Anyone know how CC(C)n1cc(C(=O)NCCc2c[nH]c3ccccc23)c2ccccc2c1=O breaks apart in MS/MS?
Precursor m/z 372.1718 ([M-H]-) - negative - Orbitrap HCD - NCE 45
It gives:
| ProductMz | intensity | ion |
| ----- | ----- | ----- |
| 41.998 | 100 | CNO- |
| 144.044 | 51 | C9H6NO- |
| 159.092 | 3 | C10H11N2- |
| 187.050 | 6 | C10H7N2O2- |
| 229.097 | 3 | C13H13N2O2- |
| 330.122 | 3 | C20H16N3O2- |
